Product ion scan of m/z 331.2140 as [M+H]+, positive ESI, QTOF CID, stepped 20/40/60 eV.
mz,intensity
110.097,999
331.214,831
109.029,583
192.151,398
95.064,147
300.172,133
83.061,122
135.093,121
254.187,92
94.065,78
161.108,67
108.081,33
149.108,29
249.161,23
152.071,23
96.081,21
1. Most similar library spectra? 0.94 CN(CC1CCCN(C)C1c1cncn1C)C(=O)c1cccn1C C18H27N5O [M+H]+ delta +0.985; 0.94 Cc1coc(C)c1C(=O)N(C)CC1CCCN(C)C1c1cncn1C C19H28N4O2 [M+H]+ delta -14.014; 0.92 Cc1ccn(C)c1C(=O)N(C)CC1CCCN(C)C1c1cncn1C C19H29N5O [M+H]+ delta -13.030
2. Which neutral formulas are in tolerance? C18H26N4O2 (+3.5 ppm), C11H23FN10O (+8.1 ppm), C23H26N2 (-8.7 ppm); 19 CHNOPSFCl formulas within 10 ppm
3. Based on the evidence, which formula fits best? C18H26N4O2
4. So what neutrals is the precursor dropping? CH5N (methylamine) to 300.172
5. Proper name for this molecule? N,2-dimethyl-N-{[(2R,3S)-1-methyl-2-(1-methyl-1H-imidazol-5-yl)piperidin-3-yl]methyl}furan-3-carboxamide
6. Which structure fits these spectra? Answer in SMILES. Cc1occc1C(=O)N(C)CC1CCCN(C)C1c1cncn1C
